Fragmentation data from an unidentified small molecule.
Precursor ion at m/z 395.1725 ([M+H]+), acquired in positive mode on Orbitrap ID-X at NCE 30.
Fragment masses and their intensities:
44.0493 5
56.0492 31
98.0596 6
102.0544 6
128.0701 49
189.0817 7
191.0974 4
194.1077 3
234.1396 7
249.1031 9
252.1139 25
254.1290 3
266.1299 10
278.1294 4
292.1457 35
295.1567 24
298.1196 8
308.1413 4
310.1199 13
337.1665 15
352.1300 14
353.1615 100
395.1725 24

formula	C18H23FN4O5
smiles	CC(=O)NCC1CN(c2ccc(N3CCN(C(=O)CO)CC3)c(F)c2)C(=O)O1
name	Eperezolid
